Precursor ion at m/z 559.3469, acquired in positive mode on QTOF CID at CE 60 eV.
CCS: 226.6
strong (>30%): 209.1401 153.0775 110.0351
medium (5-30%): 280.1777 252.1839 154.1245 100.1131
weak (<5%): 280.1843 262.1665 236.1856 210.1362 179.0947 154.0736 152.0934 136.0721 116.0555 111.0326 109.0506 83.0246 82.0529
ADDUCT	[2M+H]+
NEUTRAL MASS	279.1695
FORMULA	C13H21N5O2
FRAGMENTS	280.1777 C13H22N5O2+, 252.1839 C12H22N5O+, 209.1401 C10H17N4O+, 179.0947 C8H11N4O+, 154.1245 C9H16NO+, 153.0775 C6H9N4O+, 110.0351 C4H4N3O+, 100.1131 C6H14N+
SMILES	CC(C)CN1CCN(C(=O)c2cnn(C)n2)C(C)C1=O
